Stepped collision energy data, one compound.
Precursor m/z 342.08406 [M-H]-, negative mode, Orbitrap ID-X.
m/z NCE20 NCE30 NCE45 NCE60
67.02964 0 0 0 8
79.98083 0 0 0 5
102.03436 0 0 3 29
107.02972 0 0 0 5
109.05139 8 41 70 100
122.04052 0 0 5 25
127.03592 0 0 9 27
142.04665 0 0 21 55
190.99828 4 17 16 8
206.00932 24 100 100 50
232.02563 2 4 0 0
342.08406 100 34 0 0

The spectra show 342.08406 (C13H14F2N5O2S-) as the strongest signal at low energy, with 109.05139 (C4H5N4-) taking its place at high energy.
1. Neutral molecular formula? C13H15F2N5O2S
2. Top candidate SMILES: c1(S(=O)(=O)N2CCN(c3ncn[nH]3)CC2)cccc(C(F)F)c1
3. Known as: 1-[3-(difluoromethyl)benzenesulfonyl]-4-(1H-1,2,4-triazol-3-yl)piperazine
